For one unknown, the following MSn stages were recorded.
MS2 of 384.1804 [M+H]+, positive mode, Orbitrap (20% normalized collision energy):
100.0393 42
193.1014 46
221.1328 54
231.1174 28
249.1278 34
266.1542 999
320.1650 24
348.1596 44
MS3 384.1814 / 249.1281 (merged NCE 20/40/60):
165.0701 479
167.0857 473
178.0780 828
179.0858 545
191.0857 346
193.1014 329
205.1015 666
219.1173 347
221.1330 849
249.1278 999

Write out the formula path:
C22H26NO5+, minus C4H9NO4 gives C18H17O+
FORMULA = C22H25NO5
NAME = Sacubitrilat
SMILES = CC(CC(Cc1ccc(-c2ccccc2)cc1)NC(=O)CCC(=O)O)C(=O)O
